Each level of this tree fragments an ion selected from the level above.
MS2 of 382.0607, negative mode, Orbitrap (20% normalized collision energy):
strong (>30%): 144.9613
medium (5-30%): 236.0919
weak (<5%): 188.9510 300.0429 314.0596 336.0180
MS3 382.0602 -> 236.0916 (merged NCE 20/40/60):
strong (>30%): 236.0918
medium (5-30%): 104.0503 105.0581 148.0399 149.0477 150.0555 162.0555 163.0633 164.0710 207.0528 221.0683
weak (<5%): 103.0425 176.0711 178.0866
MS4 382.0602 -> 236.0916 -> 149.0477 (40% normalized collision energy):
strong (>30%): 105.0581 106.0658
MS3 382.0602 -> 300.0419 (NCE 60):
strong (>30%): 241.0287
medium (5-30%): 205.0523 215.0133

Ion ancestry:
C18H18Cl2NO4- -(C6H4Cl2)-> C12H14NO4- -(C4H7O2)-> C8H7NO2-
C18H18Cl2NO4- -(C2H7ClO)-> C16H11ClNO3-
Which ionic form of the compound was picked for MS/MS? [M-H]-
Which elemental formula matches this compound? C18H19Cl2NO4
Deduced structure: CC1=C(C(=O)OC)C(c2cccc(Cl)c2Cl)C(C(=O)OCC)=C(C)N1
Q: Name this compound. felodipine
